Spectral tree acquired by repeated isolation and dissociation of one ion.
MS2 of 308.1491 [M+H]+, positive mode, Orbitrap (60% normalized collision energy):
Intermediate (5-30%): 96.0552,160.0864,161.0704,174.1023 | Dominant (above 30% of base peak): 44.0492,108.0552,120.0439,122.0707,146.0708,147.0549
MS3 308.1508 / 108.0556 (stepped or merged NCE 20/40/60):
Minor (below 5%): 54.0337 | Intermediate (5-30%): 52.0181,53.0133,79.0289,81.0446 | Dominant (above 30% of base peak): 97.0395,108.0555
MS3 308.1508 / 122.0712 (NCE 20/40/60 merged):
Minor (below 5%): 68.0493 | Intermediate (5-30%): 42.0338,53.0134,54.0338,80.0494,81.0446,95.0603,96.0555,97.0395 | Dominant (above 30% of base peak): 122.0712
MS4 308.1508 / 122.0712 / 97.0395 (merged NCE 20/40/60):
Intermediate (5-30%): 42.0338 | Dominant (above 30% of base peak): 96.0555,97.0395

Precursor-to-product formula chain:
C17H18N5O+, minus C12H12N2O gives C5H6N3+
C17H18N5O+, minus C11H10N2O gives C6H8N3+
1. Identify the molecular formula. C17H17N5O
2. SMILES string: c1cnc(N2CC3CN(c4nc5ccccc5o4)CC3C2)nc1
3. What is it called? 2-[5-(pyrimidin-2-yl)-octahydropyrrolo[3,4-c]pyrrol-2-yl]-1,3-benzoxazole
